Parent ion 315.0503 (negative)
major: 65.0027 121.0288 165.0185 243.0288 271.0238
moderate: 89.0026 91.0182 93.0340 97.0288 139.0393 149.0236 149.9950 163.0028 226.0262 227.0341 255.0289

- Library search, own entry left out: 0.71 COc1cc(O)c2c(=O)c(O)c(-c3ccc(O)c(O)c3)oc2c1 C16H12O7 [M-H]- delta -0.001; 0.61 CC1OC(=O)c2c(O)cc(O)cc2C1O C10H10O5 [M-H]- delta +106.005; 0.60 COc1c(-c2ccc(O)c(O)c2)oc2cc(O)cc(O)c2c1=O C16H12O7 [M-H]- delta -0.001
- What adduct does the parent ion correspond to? [M-H]-
- Neutral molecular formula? C16H12O7
- Fragment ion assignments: 271.0238 C14H7O6-, 165.0185 C8H5O4-, 163.0028 C8H3O4-, 149.0236 C8H5O3-, 93.0340 C6H5O-
- Annotation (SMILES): COc1cc(O)cc2oc(-c3ccc(O)c(O)c3)c(O)c(=O)c12
- What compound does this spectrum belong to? Azaleatin
- Which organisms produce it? Rhododendron luteum, Rhododendron dauricum, Carya illinoinensis, Rhododendron zoelleri and others
- MS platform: Orbitrap ID-X
- Energy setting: 60% (normalized)
